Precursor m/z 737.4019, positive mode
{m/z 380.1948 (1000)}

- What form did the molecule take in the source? [2M+Na]+
- Formula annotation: C20H27N3O3
- Instrument: Bruker timsTOF Pro 2
- CE: 40 eV
- Collision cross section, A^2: 278.0
